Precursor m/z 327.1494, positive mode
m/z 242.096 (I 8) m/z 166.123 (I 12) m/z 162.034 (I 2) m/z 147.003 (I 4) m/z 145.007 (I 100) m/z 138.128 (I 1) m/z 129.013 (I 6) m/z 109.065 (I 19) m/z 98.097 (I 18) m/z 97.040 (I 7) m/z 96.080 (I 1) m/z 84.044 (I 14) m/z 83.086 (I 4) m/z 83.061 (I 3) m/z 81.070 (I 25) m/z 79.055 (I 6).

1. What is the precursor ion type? [M+H]+
2. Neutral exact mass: 326.1413
3. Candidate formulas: C11H23FN4O4S (-0.9 ppm), C14H22N4O3S (+2.6 ppm), C14H19FN4O4 (+9.5 ppm); 43 CHNOPSFCl formulas within 10 ppm
4. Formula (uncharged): C14H22N4O3S
5. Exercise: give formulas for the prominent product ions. 145.007 C4H5N2O2S+; 109.065 C7H9O+; 81.070 C6H9+
6. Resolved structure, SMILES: C=CCNC(=O)C1(NS(=O)(=O)c2cnn(C)c2)CCCCC1
7. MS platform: Bruker timsTOF Pro 2
8. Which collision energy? 40 eV
9. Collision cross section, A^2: 174.0
